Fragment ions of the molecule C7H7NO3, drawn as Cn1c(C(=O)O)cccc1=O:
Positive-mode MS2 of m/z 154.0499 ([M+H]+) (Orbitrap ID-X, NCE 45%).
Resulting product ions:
<pre>
(41.038,16)
(42.034,6)
(56.049,23)
(65.038,8)
(66.034,24) [C4H4N+]
(67.041,13) [C4H5N+]
(78.034,8) [C5H4N+]
(93.021,8) [C5H3NO+]
(94.029,83) [C5H4NO+]
(96.044,18) [C5H6NO+]
(108.044,6) [C6H6NO+]
(110.060,40) [C6H8NO+]
(112.039,100) [C5H6NO2+]
(126.055,10) [C6H8NO2+]
(140.034,9) [C6H6NO3+]
(154.050,31) [C7H8NO3+]
</pre>
